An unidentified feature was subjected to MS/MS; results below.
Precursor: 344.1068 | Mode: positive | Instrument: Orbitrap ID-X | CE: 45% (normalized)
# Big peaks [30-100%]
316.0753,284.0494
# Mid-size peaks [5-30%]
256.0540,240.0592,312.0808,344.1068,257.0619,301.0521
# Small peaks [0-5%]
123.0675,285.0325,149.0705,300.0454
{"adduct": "[M+H]+", "neutral_mass": "343.0991", "precursor_ion": "C17H18N3O3S+", "fragments": "316.0753 C15H14N3O3S+; 284.0494 C14H10N3O2S+; 256.0540 C13H10N3OS+", "neutral_losses": "C2H4 (ethylene) to 316.0753, C4H8O2 (C4H8O2) to 256.0540", "formula": "C17H17N3O3S", "rdbe": "11", "groups": "ester, methoxy, aniline nitrogen, benzene ring, thiophene, pyrimidine", "smiles": "CCOC(=O)c1sc2ncnc(Nc3ccccc3OC)c2c1C"}
